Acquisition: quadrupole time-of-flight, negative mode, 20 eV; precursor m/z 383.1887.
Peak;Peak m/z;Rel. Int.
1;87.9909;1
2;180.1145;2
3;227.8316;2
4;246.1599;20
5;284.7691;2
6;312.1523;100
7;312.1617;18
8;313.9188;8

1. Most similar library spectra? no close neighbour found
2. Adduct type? [M-H]-
3. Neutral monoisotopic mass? 384.1962
4. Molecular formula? C21H25FN4O2
5. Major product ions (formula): 312.1523 C18H19FN3O-; 246.1599 C14H20N3O-
6. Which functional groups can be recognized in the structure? amide; tertiary amine; urea; benzene ring; piperazine; aryl fluoride
7. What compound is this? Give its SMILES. O=C(Nc1ccc(F)cc1)C(c1ccccc1)N1CCN(C(=O)NCC)CC1
